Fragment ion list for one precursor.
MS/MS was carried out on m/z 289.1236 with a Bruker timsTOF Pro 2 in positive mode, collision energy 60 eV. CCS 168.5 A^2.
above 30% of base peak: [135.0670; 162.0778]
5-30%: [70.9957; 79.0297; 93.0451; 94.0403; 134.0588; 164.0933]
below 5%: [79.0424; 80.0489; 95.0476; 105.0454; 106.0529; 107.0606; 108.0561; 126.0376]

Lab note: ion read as [M+H]+, so M = 289.1236 - 1.0073 = 288.1163 Da.
Within 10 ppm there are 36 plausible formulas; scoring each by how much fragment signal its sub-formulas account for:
C13H16N6S +2.1 ppm, 100%
C12H21ClN4S -4.2 ppm, 100%
C10H14F2N6O2 +5.9 ppm, 100%
C12H20N2O4S +6.8 ppm, 100%
Parsimony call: C13H16N6S (+2.1 ppm, RDBE 9) beats C12H21ClN4S, which covers the fragments equally but needs more heteroatom kinds.
Peak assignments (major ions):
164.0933 C7H10N5+, loss of C6H7NS
162.0778 C7H8N5+, loss of C6H9NS
135.0670 C6H7N4+, loss of C7H10N2S
134.0588 C6H6N4+, loss of C7H11N2S
126.0376 C6H8NS+, loss of C7H9N5
Fragmentation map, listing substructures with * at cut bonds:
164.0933 *N(C)c1ccc2nc(C)nn2n1
162.0778 *N(C)c1ccc2nc(C)nn2n1
135.0670 *c1ccc2nc(C)nn2n1
134.0588 *c1ccc2nc(C)nn2n1
Here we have N-[(2-ethyl-1,3-thiazol-4-yl)methyl]-N,2-dimethyl-[1,2,4]triazolo[1,5-b]pyridazin-6-amine, C13H16N6S, whose SMILES is CCc1nc(CN(C)c2ccc3nc(C)nn3n2)cs1.
